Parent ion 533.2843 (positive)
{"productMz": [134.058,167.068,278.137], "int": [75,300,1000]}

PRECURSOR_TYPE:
[2M+Na]+
Molecular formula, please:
C13H21NO4
Major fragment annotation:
278.137 C13H21NNaO4+; 134.058 C6H9NNaO+
What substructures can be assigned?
carboxylic acid; amide; pyrrolidine
Connectivity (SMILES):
O=C(O)CC1CCCN1C(=O)CC1CCCCO1
Structure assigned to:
2-{1-[2-(oxan-2-yl)acetyl]pyrrolidin-2-yl}acetic acid
Instrument:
Bruker timsTOF Pro 2
CE:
60 eV
Collision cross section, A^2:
217.3
